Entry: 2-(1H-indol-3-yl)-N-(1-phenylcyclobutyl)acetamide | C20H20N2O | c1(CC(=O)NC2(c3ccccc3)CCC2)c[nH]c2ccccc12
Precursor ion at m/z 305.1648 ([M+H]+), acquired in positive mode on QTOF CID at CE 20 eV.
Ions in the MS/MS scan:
103.054 5
130.065 94
131.086 58
158.060 16
175.087 100
CCS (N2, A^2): 249.8
